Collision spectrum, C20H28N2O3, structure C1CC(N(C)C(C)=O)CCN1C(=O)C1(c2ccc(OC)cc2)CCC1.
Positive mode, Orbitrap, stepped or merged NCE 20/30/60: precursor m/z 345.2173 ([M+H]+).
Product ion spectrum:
345.218  4 [C20H29N2O3+], 161.096  95 [C11H13O+], 157.133  6 [C8H17N2O+], 133.064  100 [C9H9O+], 121.064  4 [C8H9O+], 105.069  2 [C8H9+], 91.054  3 [C7H7+], 70.065  3 [C4H8N+]
